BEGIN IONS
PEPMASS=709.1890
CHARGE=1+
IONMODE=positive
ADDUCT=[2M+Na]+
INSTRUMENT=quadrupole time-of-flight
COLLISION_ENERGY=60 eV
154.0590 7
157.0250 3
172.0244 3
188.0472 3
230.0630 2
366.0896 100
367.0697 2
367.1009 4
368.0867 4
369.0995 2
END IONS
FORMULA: C17H17N3O3S
PRECURSOR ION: C34H34N6NaO6S2+
SMILES: CC(SCc1ccccc1)C(=O)NCc1noc(-c2ccco2)n1
